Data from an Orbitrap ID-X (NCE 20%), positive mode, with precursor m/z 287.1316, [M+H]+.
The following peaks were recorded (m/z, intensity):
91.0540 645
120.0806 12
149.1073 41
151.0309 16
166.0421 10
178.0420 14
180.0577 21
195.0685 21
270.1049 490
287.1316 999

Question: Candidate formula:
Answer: C17H19ClN2
Question: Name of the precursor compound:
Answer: (3R,4S)-1-Benzyl-4-(4-chlorophenyl)pyrrolidin-3-amine
Question: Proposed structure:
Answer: NC1CN(Cc2ccccc2)CC1c1ccc(Cl)cc1
